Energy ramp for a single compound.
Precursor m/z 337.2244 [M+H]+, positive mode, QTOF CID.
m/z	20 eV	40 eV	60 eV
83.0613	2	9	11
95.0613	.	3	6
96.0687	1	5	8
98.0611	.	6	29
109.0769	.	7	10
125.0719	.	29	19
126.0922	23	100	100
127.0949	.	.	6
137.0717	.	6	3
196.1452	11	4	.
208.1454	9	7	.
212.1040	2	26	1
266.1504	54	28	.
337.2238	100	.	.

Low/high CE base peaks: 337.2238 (C17H29N4O3+) / 126.0922 (C7H12NO+).
1. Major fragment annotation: 266.1504 C13H20N3O3+, 212.1040 C9H14N3O3+, 196.1452 C10H18N3O+, 126.0922 C7H12NO+, 125.0719 C6H9N2O+, 98.0611 C5H8NO+, 83.0613 C4H7N2+
2. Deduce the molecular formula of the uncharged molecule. C17H28N4O3
3. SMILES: CCN1CCOC(CNC(=O)COCC2CC2)C1c1cncn1C
